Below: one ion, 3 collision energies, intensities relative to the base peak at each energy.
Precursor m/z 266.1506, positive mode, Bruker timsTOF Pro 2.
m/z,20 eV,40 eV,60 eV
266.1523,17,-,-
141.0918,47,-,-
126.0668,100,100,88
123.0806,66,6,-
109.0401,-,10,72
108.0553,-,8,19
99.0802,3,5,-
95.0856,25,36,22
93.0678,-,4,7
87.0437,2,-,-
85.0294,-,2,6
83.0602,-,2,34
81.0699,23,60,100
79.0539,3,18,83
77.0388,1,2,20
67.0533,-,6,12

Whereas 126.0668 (C5H8N3O+) is the most intense fragment under gentle conditions, 81.0699 (C6H9+) prevails under harsh ones.
Q: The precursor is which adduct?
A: [M+H]+
Q: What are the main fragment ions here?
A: 141.0918 C8H13O2+; 126.0668 C5H8N3O+; 123.0806 C8H11O+; 109.0401 C5H5N2O+; 108.0553 C5H6N3+; 95.0856 C7H11+; 83.0602 C4H7N2+; 81.0699 C6H9+
Q: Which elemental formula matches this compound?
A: C13H19N3O3
Q: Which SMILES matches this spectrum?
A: Cc1cc(NC(=O)CCC2CCC(C)O2)nc(=O)[nH]1
